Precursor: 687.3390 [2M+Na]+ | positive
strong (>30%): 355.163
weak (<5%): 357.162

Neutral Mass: 332.1736
Formula: C18H24N2O4
Instrument: Bruker timsTOF Pro 2
Collision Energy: 20 eV
Ccs: 240.1
